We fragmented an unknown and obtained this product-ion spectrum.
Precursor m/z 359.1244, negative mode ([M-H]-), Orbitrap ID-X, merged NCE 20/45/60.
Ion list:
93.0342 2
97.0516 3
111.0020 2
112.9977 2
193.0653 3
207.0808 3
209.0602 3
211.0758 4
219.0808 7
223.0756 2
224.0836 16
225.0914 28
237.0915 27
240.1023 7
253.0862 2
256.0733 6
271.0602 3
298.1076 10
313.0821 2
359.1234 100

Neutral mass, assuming [M-H]-: 359.1244 + 1.0073 = 360.1317 Da.
My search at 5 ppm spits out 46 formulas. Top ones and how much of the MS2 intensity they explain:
C13H21ClN6O4 +1.1 ppm, 84%
C18H20N2O6 -1.3 ppm, 95%
C12H21N6O5P +1.6 ppm, 89%
C11H23ClF2N6OS +1.7 ppm, 90%
C11H17FN8O5 +3.0 ppm, 89%
Note: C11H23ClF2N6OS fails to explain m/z 298.1076, but C18H20N2O6 accounts for it as C17H16NO4-.
The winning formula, C18H20N2O6, shows a -1.3 ppm deviation and RDBE 10.
Fragment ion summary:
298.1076 C17H16NO4-, loss of CH3NO2
240.1023 C15H14NO2-, loss of C3H5NO4
237.0915 C16H13O2-, loss of C2H6N2O4
225.0914 C15H13O2-, loss of C3H6N2O4
224.0836 C15H12O2-, loss of C3H7N2O4
Record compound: L,L-dityrosine [C18H20N2O6] NC(Cc1ccc(O)c(-c2cc(CC(N)C(=O)O)ccc2O)c1)C(=O)O
Class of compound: Organic acids and derivatives > Carboxylic acids and derivatives > Amino acids, peptides, and analogues
